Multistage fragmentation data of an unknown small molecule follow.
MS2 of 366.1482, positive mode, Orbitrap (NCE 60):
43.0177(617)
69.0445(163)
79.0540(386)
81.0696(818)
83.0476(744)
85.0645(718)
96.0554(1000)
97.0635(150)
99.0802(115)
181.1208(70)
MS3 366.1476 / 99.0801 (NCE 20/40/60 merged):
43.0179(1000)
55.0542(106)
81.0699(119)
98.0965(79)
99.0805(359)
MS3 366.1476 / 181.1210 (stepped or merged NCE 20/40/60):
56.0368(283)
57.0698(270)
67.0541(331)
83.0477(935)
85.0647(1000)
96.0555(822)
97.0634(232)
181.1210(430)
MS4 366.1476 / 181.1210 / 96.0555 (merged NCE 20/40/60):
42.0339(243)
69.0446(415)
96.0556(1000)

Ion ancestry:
C17H24N3O4S+, minus C11H13N3O3S gives C6H11O+
C17H24N3O4S+, minus C8H9O3S gives C9H15N3O+, minus C5H9O gives C4H6N3+
Ion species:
[M+H]+
Molecular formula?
C17H23N3O4S
Output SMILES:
O=S(=O)(CCOc1ccccc1)Nc1cnn(CC2CCCCO2)c1
